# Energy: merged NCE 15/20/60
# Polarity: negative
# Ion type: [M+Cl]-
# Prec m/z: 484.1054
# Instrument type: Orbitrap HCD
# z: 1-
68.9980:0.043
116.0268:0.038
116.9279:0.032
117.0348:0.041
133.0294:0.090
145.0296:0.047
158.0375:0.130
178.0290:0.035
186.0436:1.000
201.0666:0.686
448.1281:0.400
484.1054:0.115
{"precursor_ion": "C22H19ClF4N3O3-", "formula": "C22H19F4N3O3", "groups": "amide; methoxy; benzene ring; trifluoromethyl; aryl fluoride", "smiles": "COc1ccc(-c2ccc(=O)n(CCCC(=O)Nc3ccc(F)c(C(F)(F)F)c3)n2)cc1"}
